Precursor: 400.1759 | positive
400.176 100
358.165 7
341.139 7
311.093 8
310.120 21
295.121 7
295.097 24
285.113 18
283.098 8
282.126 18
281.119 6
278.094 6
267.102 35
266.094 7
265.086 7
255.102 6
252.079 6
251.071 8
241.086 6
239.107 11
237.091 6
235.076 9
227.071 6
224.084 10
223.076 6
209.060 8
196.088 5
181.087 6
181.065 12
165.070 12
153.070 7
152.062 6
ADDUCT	[M+H]+
FORMULA	C22H25NO6
FRAGMENTS	295.097 C18H15O4+, 285.113 C17H17O4+, 267.102 C17H15O3+, 239.107 C16H15O2+, 224.084 C15H12O2+
CLASS	Hydrocarbon derivatives > Tropones
NP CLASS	Alkaloids / Tyrosine alkaloids
SMILES	COc1cc2c(c(OC)c1OC)-c1ccc(OC)c(=O)cc1C(NC(C)=O)CC2
NAME	colchicine
REPORTED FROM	Colchicum autumnale, Colchicum speciosum, Colchicum ritchii and others
INSTRUMENT	Orbitrap ID-X, MSn scans merged into one pseudo-MS2
COLLISION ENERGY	merged NCE 20/40/45/60
